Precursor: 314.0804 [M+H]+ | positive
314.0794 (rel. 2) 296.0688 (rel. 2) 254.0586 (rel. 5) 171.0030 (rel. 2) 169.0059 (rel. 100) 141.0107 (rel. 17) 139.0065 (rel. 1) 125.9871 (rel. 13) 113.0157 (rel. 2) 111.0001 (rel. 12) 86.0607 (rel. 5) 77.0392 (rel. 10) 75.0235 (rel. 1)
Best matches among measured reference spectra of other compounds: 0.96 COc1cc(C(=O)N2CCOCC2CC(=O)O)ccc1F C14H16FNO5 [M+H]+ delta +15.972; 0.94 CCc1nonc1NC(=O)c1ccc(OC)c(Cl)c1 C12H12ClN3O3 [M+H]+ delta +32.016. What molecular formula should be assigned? C14H16ClNO5. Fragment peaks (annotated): 169.0059 C8H6ClO2+; 141.0107 C7H6ClO+; 125.9871 C6H3ClO+; 111.0001 C6H4Cl+; 77.0392 C6H5+. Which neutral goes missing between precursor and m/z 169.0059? C6H11NO3. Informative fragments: 77.0392 = phenyl. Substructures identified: carboxylic acid, amide, methoxy, benzene ring, morpholine, aryl chloride. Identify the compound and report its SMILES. COc1cc(C(=O)N2CCOCC2CC(=O)O)ccc1Cl. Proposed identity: 2-[4-(4-chloro-3-methoxybenzoyl)morpholin-3-yl]acetic acid. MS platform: Bruker timsTOF Pro 2. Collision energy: 20/40/60 eV combined. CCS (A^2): 170.2.
